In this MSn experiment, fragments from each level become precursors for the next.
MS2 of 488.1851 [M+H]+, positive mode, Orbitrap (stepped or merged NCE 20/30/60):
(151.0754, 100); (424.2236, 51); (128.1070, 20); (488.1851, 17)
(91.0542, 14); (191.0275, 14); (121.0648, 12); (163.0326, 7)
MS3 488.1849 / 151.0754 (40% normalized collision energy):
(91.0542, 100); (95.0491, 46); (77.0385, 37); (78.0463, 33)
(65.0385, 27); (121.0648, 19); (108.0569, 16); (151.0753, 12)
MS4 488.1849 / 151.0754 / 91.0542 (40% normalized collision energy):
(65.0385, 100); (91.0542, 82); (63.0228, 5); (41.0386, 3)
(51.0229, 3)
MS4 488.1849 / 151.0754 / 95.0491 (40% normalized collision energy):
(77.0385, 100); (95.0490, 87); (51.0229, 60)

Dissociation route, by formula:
C24H30N3O6S+, minus C15H19N3O4S gives C9H11O2+, minus C2H4O2 gives C7H7+
C24H30N3O6S+, minus C15H19N3O4S gives C9H11O2+, minus C3H4O gives C6H7O+
Give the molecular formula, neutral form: C24H29N3O6S
Structure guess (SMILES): COc1cc(CS(=O)(=O)c2nc3ccccc3n2CC(=O)N2CC(C)OC(C)C2)cc(OC)c1
